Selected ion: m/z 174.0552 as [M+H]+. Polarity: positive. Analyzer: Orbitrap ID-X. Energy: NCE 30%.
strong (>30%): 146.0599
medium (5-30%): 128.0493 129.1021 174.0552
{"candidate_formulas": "C10H7NO2 (+1.4 ppm), C5H10F3NS (-3.9 ppm)", "formula": "C10H7NO2", "fragments": "146.0599 C9H8NO+; 128.0493 C9H6N+", "name": "Quinoline-2-carboxylic acid", "smiles": "O=C(O)c1ccc2ccccc2n1"}
